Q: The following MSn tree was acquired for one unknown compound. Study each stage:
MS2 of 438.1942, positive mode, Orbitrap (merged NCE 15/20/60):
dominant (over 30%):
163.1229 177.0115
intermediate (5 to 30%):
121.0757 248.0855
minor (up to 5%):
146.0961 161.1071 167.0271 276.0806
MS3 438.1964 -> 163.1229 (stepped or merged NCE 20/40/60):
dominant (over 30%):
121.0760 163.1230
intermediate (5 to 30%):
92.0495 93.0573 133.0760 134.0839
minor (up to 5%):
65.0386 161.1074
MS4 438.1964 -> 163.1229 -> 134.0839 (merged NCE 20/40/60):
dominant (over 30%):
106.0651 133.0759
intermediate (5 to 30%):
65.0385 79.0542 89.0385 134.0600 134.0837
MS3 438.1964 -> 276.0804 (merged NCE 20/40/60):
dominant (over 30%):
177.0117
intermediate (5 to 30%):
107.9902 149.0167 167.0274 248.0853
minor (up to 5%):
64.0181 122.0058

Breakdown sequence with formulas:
C23H28N5O2S+ -(C13H13N3O2S)-> C10H15N2+ -(C2H5)-> C8H10N2+
C23H28N5O2S+ -(C10H14N2)-> C13H14N3O2S+
Precursor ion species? [M+H]+
Identify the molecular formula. C23H27N5O2S
Structure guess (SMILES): CCCC(NC(=O)c1cnc2snc(C)c2c1)C(=O)Nc1cccc(N2CCCC2)c1
Title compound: 2-({3-methyl-[1,2]thiazolo[5,4-b]pyridin-5-yl}formamido)-N-[3-(pyrrolidin-1-yl)phenyl]pentanamide
